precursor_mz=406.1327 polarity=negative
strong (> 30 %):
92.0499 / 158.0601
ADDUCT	[M+Cl]-
NEUTRAL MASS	371.1634
CANDIDATE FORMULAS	C23H21N3O2 (-0.2 ppm), C15H22F5N3O2 (+0.2 ppm), C14H27ClFN3O5 (+2.6 ppm), C16H18FN9O (+3.9 ppm); 35 CHNOPSFCl formulas within 5 ppm
FORMULA	C23H21N3O2
GROUPS	amide; lactam; aniline nitrogen; benzene ring
SMILES	CC1(CC(=O)Nc2ccccc2)Nc2ccccc2C(=O)N1c1ccccc1
INSTRUMENT	Orbitrap ID-X
COLLISION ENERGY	60% (normalized)
